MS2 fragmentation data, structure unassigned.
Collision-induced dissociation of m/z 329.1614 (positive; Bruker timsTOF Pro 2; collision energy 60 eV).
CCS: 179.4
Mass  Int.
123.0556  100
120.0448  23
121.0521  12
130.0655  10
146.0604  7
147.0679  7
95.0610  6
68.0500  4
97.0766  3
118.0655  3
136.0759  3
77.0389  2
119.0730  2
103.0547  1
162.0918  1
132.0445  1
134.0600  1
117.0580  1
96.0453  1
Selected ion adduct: [M+H]+. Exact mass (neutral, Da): 328.1535. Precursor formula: C17H21N4O3+. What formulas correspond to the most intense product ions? 147.0679 C7H7N4+, 146.0604 C9H8NO+, 130.0655 C9H8N+, 123.0556 C6H7N2O+, 120.0448 C7H6NO+. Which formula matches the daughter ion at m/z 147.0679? C7H7N4+. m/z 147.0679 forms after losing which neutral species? C10H14O3. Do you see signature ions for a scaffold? 77.0389 = phenyl. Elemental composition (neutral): C17H20N4O3. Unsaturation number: 10. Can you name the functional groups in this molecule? amide, lactam, methoxy, benzene ring, pyrazole. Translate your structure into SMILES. C1CN(c2ccccc2OC)C(=O)C1NC(=O)c1c(C)cnn1C.
